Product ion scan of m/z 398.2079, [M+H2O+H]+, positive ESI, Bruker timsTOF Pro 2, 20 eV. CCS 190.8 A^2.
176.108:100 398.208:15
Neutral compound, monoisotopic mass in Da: 379.1896. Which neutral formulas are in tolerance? C22H25N3O3 (+1.2 ppm), C10H28F2N7O4P (-2.1 ppm), C14H30ClN7OS (-5.4 ppm), C17H31FNO5P (-6.1 ppm); 58 CHNOPSFCl formulas within 10 ppm. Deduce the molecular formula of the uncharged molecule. C22H25N3O3. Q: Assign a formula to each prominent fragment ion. 176.108 C11H14NO+. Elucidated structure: C1CN(c2ccccc2CN(C)CCN2C(=O)c3ccccc3C2=O)CCO1.
